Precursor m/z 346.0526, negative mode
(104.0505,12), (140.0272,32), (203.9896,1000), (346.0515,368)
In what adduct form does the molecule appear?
[M-H]-
Candidate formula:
C14H18ClNO5S
Assign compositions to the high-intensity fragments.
203.9896 C7H7ClNO2S-
Compound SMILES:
Cc1ccc(S(=O)(=O)NCC2(C(=O)O)CCOCC2)cc1Cl
Which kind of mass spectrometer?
Bruker timsTOF Pro 2
Which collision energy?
stepped 20/40/60 eV
CCS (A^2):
176.7
